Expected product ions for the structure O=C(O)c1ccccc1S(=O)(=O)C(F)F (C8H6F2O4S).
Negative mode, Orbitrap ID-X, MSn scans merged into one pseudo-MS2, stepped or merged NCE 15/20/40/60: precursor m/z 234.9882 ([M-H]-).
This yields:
dominant, > 30 %: 63.962 [O2S-] / 141.001 [C6H5O2S-]. intermediate, 5–30 %: 47.967 [OS-] / 93.034 [C6H5O-] / 121.029 [C7H5O2-] / 125.006 [C6H5OS-]. minor, ≤ 5 %: 65.039 / 97.012 [C5H5S-] / 123.999 [C6H4OS-].
